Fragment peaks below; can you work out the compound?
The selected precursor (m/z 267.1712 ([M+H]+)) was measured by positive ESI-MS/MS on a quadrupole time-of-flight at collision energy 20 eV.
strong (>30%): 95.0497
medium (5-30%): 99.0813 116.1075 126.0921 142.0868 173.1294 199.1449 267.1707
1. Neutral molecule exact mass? 266.1630
2. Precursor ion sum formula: C14H23N2O3+
3. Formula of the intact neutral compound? C14H22N2O3
4. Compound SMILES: CC(c1ccco1)N(C)C(=O)NCC1CCOCC1
